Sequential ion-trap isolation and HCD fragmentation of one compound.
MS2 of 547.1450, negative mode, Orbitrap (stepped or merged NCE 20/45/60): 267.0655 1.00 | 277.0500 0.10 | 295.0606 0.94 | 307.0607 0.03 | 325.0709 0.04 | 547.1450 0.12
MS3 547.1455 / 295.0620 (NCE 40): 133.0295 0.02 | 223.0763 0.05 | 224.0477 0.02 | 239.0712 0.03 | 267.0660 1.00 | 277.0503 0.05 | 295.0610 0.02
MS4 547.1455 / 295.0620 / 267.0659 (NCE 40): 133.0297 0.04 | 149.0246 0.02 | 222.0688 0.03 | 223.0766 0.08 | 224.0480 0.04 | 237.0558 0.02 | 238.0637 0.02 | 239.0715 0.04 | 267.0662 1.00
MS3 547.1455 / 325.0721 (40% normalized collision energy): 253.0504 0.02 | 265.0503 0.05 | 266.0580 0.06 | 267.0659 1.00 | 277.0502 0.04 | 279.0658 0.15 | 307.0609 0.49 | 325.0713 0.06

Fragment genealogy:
C26H27O13-, minus C9H16O8 gives C17H11O5-, minus CO gives C16H11O4-
C26H27O13-, minus C8H14O7 gives C18H13O6-
Q: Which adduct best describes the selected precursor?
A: [M-H]-
Q: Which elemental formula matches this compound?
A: C26H28O13
Q: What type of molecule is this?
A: Isoflavonoids
Q: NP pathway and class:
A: Shikimates and Phenylpropanoids > Isoflavonoids > Isoflavones
Q: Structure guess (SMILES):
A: O=c1c(-c2ccc(O)cc2)coc2c(C3OC(COC4OCC(O)C(O)C4O)C(O)C(O)C3O)c(O)ccc12
Q: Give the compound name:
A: Puerarin 6''-O-xyloside
